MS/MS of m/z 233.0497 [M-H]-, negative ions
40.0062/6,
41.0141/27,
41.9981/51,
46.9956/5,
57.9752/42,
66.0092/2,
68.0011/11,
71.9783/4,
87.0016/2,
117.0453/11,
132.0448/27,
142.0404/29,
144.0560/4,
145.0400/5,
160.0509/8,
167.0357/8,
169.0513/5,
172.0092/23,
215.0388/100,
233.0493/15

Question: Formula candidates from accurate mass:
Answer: C8H12FN2O3P (+0.1 ppm), C10H10N4OS (-2.4 ppm), C5H10F4N4S (+3.2 ppm), C9H14O5S (+3.3 ppm), C11H16Cl2O (-3.6 ppm); 12 CHNOPSFCl formulas within 5 ppm
Question: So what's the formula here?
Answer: C10H10N4OS
Question: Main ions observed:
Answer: 215.0388 C10H7N4S-; 142.0404 C8H4N3-; 41.9981 CNO-
Question: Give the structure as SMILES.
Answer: CSc1nc(=O)c(-c2ccccc2N)n[nH]1
Question: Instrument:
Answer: Orbitrap ID-X
Question: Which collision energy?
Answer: 45% (normalized)
